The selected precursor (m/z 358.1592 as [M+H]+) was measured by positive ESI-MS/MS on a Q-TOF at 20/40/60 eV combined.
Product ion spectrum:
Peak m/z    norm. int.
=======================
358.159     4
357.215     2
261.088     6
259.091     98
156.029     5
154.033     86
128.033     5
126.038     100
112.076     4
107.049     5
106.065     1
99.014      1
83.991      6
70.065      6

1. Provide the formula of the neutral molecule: C19H23N3O2S
2. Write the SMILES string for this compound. CCCc1ncc(C(=O)Nc2ccc(CN(C(C)=O)C3CC3)cc2)s1
